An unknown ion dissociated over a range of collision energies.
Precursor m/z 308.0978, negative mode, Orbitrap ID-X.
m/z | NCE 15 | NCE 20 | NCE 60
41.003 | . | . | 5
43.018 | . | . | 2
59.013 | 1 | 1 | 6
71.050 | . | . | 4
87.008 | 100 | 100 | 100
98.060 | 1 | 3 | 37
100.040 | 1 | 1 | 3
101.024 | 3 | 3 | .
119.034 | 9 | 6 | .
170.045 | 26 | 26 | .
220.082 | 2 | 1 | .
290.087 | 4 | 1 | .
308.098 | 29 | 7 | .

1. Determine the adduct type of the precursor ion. [M-H]-
2. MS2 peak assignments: 170.045 C7H8NO4-; 98.060 C5H8NO-; 87.008 C3H3O3-
3. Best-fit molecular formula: C11H19NO9
4. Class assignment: Organooxygen compounds / Carbohydrates and carbohydrate conjugates
5. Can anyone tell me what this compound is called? N-acetylneuraminic acid
6. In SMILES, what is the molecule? OC1(C(=O)O)CC(O)C(NC(C)=O)C(C(O)C(O)CO)O1
